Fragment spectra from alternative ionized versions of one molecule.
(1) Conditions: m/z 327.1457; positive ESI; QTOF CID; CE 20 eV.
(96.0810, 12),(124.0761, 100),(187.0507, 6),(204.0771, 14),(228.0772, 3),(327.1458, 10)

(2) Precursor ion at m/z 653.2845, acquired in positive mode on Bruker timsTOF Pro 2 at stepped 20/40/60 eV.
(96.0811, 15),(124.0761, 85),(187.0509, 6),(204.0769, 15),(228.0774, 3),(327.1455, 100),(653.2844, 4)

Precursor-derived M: 326.1384 from 327.1457 as [M+H]+, 326.1386 from 653.2845 as [2M+H]+.
Q: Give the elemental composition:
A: C17H18N4O3
Q: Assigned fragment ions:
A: from the [2M+H]+ precursor, 327.1455 C17H19N4O3+, 204.0769 C10H10N3O2+, 187.0509 C10H7N2O2+, 124.0761 C7H10NO+, 96.0811 C6H10N+
Q: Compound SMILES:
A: Cc1nnc(-c2cccc(C(=O)NC3CC(=O)N(C4CC4)C3)c2)o1
